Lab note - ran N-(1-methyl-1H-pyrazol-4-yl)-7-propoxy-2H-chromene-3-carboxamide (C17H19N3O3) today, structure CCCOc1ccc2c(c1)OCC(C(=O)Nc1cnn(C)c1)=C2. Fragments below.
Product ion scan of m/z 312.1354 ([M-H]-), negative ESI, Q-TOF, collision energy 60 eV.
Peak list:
30-100%: 117.0356, 146.0375. 5-30%: 145.0287.
CCS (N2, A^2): 196.5
